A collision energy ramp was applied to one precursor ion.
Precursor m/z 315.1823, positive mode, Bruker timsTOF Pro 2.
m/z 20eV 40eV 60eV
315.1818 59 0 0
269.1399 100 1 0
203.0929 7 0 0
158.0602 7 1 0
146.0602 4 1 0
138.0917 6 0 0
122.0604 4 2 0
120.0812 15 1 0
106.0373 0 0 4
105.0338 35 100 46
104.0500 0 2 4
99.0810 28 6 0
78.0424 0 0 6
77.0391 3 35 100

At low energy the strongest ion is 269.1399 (C15H17N4O+), but at high energy 77.0391 (C6H5+) outgrows it.
- Adduct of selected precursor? [M+H]+
- Assign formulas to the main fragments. 269.1399 C15H17N4O+, 105.0338 C7H5O+, 99.0810 C6H11O+, 77.0391 C6H5+
- Formula: C17H22N4O2
- 2D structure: CCOC(Cn1cc(CNC(=O)c2ccccc2)nn1)C1CC1
